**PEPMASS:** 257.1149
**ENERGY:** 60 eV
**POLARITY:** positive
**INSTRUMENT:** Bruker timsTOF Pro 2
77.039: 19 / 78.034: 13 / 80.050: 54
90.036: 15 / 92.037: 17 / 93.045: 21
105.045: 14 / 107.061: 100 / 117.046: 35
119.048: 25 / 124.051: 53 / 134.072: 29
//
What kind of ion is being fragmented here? [M+H]+. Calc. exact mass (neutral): 256.1073. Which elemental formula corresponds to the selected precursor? C12H13N6O+. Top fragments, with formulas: 107.061 C6H7N2+, 105.045 C6H5N2+, 93.045 C5H5N2+, 92.037 C5H4N2+, 90.036 C6H4N+. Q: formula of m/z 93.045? C5H5N2+. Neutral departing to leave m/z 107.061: C6H6N4O. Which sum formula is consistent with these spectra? C12H12N6O. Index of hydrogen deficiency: 10. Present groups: pyrazole, pyrimidine. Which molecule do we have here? 1-methyl-6-[2-(1-methyl-1H-pyrazol-3-yl)ethenyl]-1H,4H,5H-pyrazolo[3,4-d]pyrimidin-4-one. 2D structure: c1(C=Cc2nc3c(cnn3C)c(=O)[nH]2)ccn(C)n1.
